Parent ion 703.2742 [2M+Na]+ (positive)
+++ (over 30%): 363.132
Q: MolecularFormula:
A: C19H20N2O4
Q: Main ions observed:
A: 363.132 C19H20N2NaO4+
Q: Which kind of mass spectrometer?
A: Bruker timsTOF Pro 2
Q: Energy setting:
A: 60 eV
Q: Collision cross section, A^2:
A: 264.2
